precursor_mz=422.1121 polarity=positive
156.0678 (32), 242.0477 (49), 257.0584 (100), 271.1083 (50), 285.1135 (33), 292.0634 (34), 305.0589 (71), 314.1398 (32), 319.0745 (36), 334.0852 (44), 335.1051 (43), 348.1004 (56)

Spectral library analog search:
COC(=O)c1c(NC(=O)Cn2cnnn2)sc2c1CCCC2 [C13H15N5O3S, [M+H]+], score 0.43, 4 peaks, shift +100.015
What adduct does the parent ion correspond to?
[M+H]+
Possible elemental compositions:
C26H16FN3S (-0.2 ppm), C20H16ClN7O2 (-1.4 ppm), C17H19N5O6S (-1.9 ppm), C17H25ClNO7P (-2.1 ppm), C21H19N5OS2 (+4.1 ppm); 106 CHNOPSFCl formulas within 5 ppm
Molecular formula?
C20H16ClN7O2
Precursor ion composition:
C20H17ClN7O2+
MS2 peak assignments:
242.0477 C13H9ClN3+
Annotated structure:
CN(CC(=O)O)c1ncc(-c2nnnn2-c2ccccc2)c(-c2ccc(Cl)cc2)n1
MS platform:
Orbitrap ID-X
CE:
NCE 60%
